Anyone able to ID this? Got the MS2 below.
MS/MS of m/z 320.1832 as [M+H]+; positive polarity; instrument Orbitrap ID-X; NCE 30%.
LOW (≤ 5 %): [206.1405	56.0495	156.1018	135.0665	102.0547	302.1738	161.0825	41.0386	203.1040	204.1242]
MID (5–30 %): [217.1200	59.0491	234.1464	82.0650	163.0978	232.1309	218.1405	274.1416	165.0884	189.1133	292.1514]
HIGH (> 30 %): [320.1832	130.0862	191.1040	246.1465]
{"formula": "C14H21N7O2", "smiles": "CCOCC(=O)N1CCN(c2ncnc3c2nnn3CC)CC1"}
